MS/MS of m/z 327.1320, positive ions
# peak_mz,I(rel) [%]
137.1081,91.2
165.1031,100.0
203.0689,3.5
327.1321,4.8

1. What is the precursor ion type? [M+H]+
2. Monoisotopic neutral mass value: 326.1242
3. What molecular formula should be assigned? C16H17F3N2O2
4. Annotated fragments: 203.0689 C10H10F3O+
5. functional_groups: amide, nitrile, benzene ring, trifluoromethyl
6. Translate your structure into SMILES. CC(C)(Oc1ccc(C(F)(F)F)cc1)C(=O)N1CC(CC#N)C1
7. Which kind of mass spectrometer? Bruker timsTOF Pro 2
8. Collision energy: 20 eV
9. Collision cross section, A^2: 174.1
